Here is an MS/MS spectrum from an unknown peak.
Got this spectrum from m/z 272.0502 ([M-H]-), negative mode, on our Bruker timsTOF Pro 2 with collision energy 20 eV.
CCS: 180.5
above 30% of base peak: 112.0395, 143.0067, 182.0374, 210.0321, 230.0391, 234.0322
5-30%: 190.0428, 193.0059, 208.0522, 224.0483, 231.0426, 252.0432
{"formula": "C12H13ClFNO3", "smiles": "CC(=O)N(Cc1c(F)cccc1Cl)C(C)C(=O)O"}
